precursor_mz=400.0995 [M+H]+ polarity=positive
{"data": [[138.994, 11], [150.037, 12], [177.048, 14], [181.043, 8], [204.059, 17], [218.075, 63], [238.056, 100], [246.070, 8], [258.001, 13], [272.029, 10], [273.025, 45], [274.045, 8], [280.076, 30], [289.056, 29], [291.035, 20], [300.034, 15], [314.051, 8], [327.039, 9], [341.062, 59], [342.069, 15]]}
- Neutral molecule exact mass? 399.0921
- Predicted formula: C19H18ClN5OS
- Double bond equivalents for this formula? 13
- Annotated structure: Cc1sc2c(c1C)C(c1ccc(Cl)cc1)=NC(CC(N)=O)c1nnc(C)n1-2
- MS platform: Orbitrap ID-X
- Energy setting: NCE 60
